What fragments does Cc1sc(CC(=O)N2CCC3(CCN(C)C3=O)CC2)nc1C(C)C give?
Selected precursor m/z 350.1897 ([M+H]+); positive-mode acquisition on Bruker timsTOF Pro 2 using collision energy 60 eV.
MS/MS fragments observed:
182.0643 100 C9H12NOS+ | 154.0693 74 C8H12NS+
167.1185 62 C9H15N2O+ | 169.1345 48 C9H17N2O+
167.0406 32 C8H9NOS+ | 139.0458 23 C7H9NS+
113.0427 23 | 166.0329 21 C8H8NOS+
99.0270 21 | 96.0816 15 C6H10N+
139.0872 11 C7H11N2O+ | 121.0895 10 C8H11N+
140.0173 7 C6H6NOS+ | 112.0763 6 C6H10NO+
112.0221 6 C5H6NS+ | 79.0549 6 C6H7+
93.0706 5 C7H9+ | 108.0813 4 C7H10N+
127.0586 4 | 106.0660 4 C7H8N+
CCS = 181.9
